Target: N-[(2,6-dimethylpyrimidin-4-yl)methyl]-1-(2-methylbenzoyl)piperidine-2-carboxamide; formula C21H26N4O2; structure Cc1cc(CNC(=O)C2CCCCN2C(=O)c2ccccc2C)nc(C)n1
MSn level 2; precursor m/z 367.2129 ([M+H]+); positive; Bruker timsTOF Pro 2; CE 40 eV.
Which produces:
picco 91.0546: 8 C7H7+ | picco 119.0498: 100 C8H7O+ | picco 202.1231: 6 C13H16NO+
